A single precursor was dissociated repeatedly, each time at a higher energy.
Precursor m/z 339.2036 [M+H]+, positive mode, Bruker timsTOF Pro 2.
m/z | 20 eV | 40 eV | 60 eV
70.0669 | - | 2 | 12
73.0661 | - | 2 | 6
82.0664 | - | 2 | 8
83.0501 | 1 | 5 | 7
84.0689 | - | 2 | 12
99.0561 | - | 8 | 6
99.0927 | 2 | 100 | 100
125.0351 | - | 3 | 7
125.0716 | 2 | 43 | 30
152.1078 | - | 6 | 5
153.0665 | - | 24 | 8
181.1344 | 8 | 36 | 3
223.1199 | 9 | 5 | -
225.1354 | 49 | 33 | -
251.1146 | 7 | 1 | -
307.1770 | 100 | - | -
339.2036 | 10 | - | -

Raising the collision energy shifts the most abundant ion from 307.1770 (C15H23N4O3+) to 99.0927 (C5H11N2+).
Fragment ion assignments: 307.1770 C15H23N4O3+, 225.1354 C10H17N4O2+, 181.1344 C10H17N2O+, 153.0665 C7H9N2O2+, 125.0716 C6H9N2O+, 99.0927 C5H11N2+, 84.0689 C4H8N2+, 70.0669 C4H8N+
Suggest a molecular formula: C16H26N4O4
Structure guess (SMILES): COC(C)(C)CC(=O)N1CCN(CC(=O)Nc2cc(C)on2)CC1
Which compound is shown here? 2-[4-(3-methoxy-3-methylbutanoyl)piperazin-1-yl]-N-(5-methyl-1,2-oxazol-3-yl)acetamide
